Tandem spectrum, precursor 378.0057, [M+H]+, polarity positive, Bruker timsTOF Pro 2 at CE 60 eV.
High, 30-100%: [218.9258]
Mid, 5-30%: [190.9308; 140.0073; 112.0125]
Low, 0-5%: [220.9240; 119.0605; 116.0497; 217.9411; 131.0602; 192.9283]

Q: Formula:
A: C16H10BrF2N3O
Q: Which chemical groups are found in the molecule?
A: amide, benzene ring, pyrazole, aryl fluoride, aryl bromide
Q: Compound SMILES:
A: O=C(Nc1ccnn1-c1ccccc1)c1c(F)cc(Br)cc1F
